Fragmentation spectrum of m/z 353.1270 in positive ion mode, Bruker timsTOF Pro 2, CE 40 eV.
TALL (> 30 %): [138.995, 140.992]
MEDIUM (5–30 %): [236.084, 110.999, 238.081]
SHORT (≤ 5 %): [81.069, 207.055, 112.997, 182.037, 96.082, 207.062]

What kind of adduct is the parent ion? [M+H]+
What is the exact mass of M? 352.1190
What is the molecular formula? C17H21ClN2O4
Predicted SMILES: CC(=O)N(CC(=O)O)C1CCCN(C(=O)c2cccc(Cl)c2)CC1
